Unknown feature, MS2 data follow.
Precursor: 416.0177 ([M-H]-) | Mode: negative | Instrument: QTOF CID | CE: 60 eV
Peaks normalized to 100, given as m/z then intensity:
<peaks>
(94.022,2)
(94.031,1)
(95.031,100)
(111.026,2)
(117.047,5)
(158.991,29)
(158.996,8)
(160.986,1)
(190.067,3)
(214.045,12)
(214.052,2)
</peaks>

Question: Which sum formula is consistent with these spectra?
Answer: C18H12FN3O4S2
Question: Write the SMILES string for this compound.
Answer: O=C(O)c1cc(S(=O)(=O)Nc2ccc(-c3cn4ccsc4n3)cc2)ccc1F
